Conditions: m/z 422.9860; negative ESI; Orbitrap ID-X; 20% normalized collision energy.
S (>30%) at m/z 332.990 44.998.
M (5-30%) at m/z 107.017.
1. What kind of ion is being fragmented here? [M+HCOO]-
2. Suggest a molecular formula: C12H12FIN2O3
3. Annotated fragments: 332.990 C11H11FIN2O-; 44.998 CHO2-
4. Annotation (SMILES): CC(=O)NCC1CN(c2ccc(I)c(F)c2)C(=O)O1
